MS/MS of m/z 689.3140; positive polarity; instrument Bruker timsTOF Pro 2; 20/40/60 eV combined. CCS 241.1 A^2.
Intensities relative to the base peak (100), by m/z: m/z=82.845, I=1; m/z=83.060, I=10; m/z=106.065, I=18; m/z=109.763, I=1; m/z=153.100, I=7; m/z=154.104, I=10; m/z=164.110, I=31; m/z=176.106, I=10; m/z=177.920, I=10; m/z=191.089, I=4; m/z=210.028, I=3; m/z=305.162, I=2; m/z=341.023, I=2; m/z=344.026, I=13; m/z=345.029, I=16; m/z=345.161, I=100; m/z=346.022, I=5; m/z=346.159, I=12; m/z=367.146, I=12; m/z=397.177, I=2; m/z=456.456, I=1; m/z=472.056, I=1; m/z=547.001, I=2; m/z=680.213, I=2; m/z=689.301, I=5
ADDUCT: [2M+H]+
NEUTRAL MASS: 344.1536
FORMULA: C19H21FN2O3
SMILES: COc1cc(C(=O)NCc2ccc(NC(=O)C(C)C)cc2)ccc1F
